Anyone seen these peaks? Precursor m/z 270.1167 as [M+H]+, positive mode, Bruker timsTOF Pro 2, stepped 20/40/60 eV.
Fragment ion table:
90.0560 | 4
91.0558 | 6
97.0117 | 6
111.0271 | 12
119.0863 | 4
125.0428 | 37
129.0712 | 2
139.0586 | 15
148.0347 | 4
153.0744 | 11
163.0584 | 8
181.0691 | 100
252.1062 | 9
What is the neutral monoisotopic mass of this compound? 269.1086
Composition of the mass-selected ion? C13H20NO3S+
Q: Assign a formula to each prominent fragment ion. 252.1062 C13H18NO2S+; 181.0691 C10H13OS+; 163.0584 C10H11S+; 153.0744 C9H13S+; 139.0586 C8H11S+; 125.0428 C7H9S+; 111.0271 C6H7S+; 97.0117 C5H5S+
The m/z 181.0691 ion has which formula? C10H13OS+
What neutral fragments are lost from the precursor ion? H2O (water) to 252.1062
Molecular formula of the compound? C13H19NO3S
Unsaturation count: 5
What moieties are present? carboxylic acid, amide, thiophene
Any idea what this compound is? 3-[4-(2,5-dimethylthiophen-3-yl)butanamido]propanoic acid
Annotation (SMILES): Cc1cc(CCCC(=O)NCCC(=O)O)c(C)s1
